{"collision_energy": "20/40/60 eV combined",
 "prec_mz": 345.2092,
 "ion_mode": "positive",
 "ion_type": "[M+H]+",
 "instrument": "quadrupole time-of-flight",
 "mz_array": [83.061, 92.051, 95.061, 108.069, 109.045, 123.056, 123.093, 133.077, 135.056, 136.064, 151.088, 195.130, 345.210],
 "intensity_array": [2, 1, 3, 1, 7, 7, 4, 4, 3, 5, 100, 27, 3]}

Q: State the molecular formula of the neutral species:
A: C19H25FN4O
Q: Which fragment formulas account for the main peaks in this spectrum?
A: 195.130 C11H16FN2+, 151.088 C8H11N2O+, 109.045 C7H6F+
Q: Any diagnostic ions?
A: 109.045 = fluorobenzyl
Q: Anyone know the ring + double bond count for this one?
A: 9
Q: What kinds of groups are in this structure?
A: amide; tertiary amine; benzene ring; piperazine; pyrazole; aryl fluoride
Q: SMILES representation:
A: CC(C)c1[nH]nc(C)c1C(=O)N1CCN(Cc2cccc(F)c2)CC1
Q: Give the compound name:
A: 1-[(3-fluorophenyl)methyl]-4-[3-methyl-5-(propan-2-yl)-1H-pyrazole-4-carbonyl]piperazine
